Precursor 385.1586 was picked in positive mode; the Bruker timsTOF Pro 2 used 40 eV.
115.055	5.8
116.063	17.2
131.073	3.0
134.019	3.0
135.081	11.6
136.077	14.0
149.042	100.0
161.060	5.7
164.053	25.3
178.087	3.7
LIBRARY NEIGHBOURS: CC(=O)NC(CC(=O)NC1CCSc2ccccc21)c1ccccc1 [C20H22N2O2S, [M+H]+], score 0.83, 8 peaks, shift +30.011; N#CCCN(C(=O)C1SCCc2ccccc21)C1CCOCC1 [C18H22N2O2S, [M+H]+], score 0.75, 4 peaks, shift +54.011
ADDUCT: [M+H]+
CANDIDATE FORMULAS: C13H26ClFN6O2S (+0.7 ppm), C21H24N2O3S (+1.5 ppm), C11H19F3N8O4 (+8.3 ppm); 113 CHNOPSFCl formulas within 10 ppm
FORMULA: C21H24N2O3S
FRAGMENTS: 164.053 C9H10NS+, 149.042 C9H9S+, 116.063 C9H8+
GROUPS: amide, methoxy, thioether, benzene ring
SMILES: COc1ccc(C(CC(=O)NC2CCSc3ccccc32)NC(C)=O)cc1
